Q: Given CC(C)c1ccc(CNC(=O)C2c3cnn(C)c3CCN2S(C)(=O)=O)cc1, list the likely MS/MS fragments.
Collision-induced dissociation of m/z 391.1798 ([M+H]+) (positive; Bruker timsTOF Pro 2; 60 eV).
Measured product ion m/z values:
strong (>30%): 105.0700 [C8H9+] 109.0762 [C6H9N2+] 133.0997 [C10H13+] 136.0875 [C7H10N3+]
medium (5-30%): 91.0542 [C7H7+] 117.0702 [C9H9+] 118.0757 131.0862 [C10H11+] 134.0714 [C7H8N3+] 135.0788 148.1124 [C10H14N+] 214.0648 [C8H12N3O2S+]
